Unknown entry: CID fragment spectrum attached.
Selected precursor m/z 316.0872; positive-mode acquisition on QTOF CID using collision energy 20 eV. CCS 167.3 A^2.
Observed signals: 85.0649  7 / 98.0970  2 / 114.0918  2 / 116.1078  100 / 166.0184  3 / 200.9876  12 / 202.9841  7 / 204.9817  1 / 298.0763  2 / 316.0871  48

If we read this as [M+H]+, the neutral should be 316.0872 - 1.0073 = 315.0799 Da.
formula_candidates=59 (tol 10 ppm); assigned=C15H19Cl2NO2; error=+2.0 ppm; rdbe=6
Consistent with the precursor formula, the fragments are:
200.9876 C9H7Cl2O+, loss of C6H13NO
116.1078 C6H14NO+, loss of C9H6Cl2O
85.0649 C5H9O+, loss of C10H11Cl2NO
The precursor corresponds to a C15H19Cl2NO2 species with structure CN(CC1CCCO1)C1c2cc(Cl)cc(Cl)c2CC1O.
